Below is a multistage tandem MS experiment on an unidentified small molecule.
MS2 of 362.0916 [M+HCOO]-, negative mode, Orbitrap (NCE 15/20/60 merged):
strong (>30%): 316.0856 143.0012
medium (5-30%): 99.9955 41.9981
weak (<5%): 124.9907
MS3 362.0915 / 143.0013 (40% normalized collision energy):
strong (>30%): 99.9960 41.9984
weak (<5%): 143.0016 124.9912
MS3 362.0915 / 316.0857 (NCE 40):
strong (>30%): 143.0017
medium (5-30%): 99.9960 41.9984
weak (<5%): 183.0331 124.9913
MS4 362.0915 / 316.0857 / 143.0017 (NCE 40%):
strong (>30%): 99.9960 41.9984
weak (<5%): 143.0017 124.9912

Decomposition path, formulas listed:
C17H17ClN3O4-, minus C12H13NO3 gives C5H4ClN2O-
C17H17ClN3O4-, minus CH2O2 gives C16H15ClN3O2-, minus C11H11NO gives C5H4ClN2O-
Candidate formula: C16H16ClN3O2
Substance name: rac-4-chloro-N-[(2R,3S)-6-oxo-2-phenylpiperidin-3-yl]-1H-pyrrole-2-carboxamide
Annotated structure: O=C1CCC(NC(=O)c2cc(Cl)c[nH]2)C(c2ccccc2)N1
